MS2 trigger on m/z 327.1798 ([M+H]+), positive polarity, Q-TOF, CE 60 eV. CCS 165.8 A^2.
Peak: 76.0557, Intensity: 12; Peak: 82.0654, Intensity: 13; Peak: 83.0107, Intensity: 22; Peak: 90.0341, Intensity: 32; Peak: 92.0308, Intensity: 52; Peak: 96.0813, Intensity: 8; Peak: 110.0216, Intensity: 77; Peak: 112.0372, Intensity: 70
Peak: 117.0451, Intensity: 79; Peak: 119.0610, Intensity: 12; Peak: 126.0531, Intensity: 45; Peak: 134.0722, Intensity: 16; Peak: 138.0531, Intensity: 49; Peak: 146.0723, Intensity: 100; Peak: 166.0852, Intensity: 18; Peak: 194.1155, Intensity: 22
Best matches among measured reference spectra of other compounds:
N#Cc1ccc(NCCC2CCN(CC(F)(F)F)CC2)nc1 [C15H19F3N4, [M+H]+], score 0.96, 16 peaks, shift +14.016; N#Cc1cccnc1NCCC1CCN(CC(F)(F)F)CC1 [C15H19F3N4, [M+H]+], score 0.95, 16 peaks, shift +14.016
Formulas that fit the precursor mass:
C16H21F3N4 (+2.1 ppm), C15H25F3O4 (+6.2 ppm), C10H24ClFN8O (-6.3 ppm), C13H22N6O4 (+7.0 ppm), C11H22N10S (-7.5 ppm); 31 CHNOPSFCl formulas within 10 ppm
State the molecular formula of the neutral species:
C16H21F3N4
Formula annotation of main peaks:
146.0723 C8H8N3+; 117.0451 C7H5N2+; 112.0372 C3H5F3N+; 110.0216 C3H3F3N+; 92.0308 C3H4F2N+
Rings/DBs:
7
In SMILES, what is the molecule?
Cc1ccc(NCCC2CCN(CC(F)(F)F)CC2)nc1C#N
